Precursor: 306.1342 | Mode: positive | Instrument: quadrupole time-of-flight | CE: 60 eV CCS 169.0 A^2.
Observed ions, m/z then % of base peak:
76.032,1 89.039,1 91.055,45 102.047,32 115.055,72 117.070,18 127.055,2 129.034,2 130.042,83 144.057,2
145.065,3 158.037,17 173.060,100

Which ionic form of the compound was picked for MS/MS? [M+H]+
MolecularFormula: C16H19NO5
In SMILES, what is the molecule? CCc1ccc2occ(C(=O)NC(C)(CO)C(=O)OC)c2c1
